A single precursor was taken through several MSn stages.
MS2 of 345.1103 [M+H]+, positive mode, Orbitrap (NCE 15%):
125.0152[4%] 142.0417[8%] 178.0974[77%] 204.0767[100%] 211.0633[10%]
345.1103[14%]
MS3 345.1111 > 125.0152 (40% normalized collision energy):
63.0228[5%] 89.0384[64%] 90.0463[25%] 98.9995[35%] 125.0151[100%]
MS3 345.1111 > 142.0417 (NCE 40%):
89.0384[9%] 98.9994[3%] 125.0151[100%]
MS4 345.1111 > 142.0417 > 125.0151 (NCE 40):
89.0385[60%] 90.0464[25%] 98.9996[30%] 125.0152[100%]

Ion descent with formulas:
C17H18ClN4O2+ -(C10H12N4O2)-> C7H6Cl+
C17H18ClN4O2+ -(C10H9N3O2)-> C7H9ClN+ -(H3N)-> C7H6Cl+
Give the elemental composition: C17H17ClN4O2
What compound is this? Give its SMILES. O=C(NCCn1cc(-c2ccoc2)cn1)NCc1ccc(Cl)cc1
